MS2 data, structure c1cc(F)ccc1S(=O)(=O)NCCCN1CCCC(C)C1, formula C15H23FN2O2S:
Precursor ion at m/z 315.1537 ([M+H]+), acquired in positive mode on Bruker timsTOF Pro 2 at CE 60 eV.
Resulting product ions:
69.0700  3.7 [C5H9+]
74.0152  4.1 [C6H2+]
75.0230  10.5 [C6H3+]
84.0808  3.0 [C5H10N+]
95.0292  100.0 [C6H4F+]
98.0966  3.8 [C6H12N+]
100.1128  2.4 [C6H14N+]
112.1123  38.7 [C7H14N+]
123.0354  5.8
124.1125  4.8 [C8H14N+]
158.9914  14.1 [C6H4FO2S+]
Ion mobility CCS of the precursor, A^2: 169.4
